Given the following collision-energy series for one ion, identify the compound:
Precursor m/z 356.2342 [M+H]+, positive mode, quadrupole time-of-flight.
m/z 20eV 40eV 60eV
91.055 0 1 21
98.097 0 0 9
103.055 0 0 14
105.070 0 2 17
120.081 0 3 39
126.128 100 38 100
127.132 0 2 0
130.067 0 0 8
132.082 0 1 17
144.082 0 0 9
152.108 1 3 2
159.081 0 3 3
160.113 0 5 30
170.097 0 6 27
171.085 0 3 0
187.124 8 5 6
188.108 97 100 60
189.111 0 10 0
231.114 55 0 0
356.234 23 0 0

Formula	C21H29N3O2
Smiles	O=C1CCCN1CC(NC(=O)N1CCC2(CCC2)CC1)c1ccccc1
